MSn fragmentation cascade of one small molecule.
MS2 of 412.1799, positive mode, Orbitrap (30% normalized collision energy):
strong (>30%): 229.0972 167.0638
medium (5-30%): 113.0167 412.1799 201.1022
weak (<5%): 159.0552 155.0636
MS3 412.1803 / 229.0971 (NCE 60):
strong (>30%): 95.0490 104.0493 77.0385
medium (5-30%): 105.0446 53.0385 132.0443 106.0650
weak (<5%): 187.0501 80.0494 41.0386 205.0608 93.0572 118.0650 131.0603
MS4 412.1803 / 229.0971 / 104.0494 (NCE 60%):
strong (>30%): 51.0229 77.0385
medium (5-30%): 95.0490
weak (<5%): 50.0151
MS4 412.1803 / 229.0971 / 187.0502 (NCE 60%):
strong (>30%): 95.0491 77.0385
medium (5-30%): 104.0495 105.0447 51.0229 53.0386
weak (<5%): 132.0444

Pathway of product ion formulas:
C21H26N5O2S+, minus C8H13N3S gives C13H13N2O2+, minus C3H6 gives C10H7N2O2+
Adduct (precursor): [M+H]+. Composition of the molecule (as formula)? C21H25N5O2S. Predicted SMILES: O(CCC)c1cn(-c2ccccc2)nc1C(=O)NC1CCN(c2nccs2)CC1.
